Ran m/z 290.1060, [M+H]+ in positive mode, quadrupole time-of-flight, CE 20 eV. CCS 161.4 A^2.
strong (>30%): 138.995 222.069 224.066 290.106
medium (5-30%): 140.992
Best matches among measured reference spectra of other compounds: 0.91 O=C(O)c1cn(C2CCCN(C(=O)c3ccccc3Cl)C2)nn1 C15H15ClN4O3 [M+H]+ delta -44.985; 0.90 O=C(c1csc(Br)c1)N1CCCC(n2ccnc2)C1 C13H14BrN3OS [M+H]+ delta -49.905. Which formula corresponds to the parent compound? C15H16ClN3O. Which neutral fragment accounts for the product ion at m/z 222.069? C3H4N2. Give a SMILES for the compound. O=C(c1ccccc1Cl)N1CCCC(n2ccnc2)C1.
